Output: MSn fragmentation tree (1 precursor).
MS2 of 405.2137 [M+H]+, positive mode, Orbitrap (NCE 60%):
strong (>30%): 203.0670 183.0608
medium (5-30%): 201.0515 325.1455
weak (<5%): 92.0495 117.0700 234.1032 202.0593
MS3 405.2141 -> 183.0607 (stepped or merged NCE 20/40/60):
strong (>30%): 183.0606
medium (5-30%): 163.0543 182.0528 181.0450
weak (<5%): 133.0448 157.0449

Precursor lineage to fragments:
C26H27F2N2+ -(C13H19FN2)-> C13H8F+
Formula: C26H26F2N2
Class: Diphenylmethanes
Smiles: Fc1ccc(C(c2ccc(F)cc2)N2CCN(CC=Cc3ccccc3)CC2)cc1
Name: flunarizine
